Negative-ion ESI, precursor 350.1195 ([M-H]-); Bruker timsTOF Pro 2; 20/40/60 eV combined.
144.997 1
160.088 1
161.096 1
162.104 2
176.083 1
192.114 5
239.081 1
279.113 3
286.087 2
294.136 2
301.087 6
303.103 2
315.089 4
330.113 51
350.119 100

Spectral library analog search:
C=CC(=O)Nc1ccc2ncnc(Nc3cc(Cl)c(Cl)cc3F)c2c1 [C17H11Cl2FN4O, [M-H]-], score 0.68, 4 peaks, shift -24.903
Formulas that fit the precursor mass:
C14H26NO5PS (-0.4 ppm), C16H19ClFN5O (+1.6 ppm), C16H18F5NO2 (+2.9 ppm), C11H19F2N7O2S (-6.0 ppm), C10H24Cl2FN5O3 (+7.8 ppm); 75 CHNOPSFCl formulas within 10 ppm
MolecularFormula:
C16H19ClFN5O
Which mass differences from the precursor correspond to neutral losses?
FH (hydrogen fluoride) to 330.113
Degrees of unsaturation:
9
Structure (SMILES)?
COCc1n[nH]c(C2CN(c3ncc(Cl)cc3F)CC2C2CC2)n1
